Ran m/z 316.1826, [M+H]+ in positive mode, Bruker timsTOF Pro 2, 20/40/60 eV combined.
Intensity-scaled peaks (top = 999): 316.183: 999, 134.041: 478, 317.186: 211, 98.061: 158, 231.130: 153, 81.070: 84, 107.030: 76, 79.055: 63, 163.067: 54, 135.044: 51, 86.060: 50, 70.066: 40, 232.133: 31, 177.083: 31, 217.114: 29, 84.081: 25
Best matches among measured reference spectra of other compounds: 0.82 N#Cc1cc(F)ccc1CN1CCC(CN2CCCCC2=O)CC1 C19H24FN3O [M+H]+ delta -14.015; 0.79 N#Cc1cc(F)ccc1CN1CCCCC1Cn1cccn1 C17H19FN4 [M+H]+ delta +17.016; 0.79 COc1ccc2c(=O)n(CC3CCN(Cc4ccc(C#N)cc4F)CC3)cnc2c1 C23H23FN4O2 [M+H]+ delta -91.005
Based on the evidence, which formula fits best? C18H22FN3O
Determine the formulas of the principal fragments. 231.130 C14H16FN2+; 134.041 C8H5FN+; 98.061 C5H8NO+
Calculate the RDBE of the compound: 9
Identify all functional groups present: lactam; tertiary amine; nitrile; benzene ring; piperidine; aryl fluoride
Q: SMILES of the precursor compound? N#Cc1ccc(CN2CCCCC2CN2CCCC2=O)cc1F
Q: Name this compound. 2-fluoro-4-({2-[(2-oxopyrrolidin-1-yl)methyl]piperidin-1-yl}methyl)benzonitrile
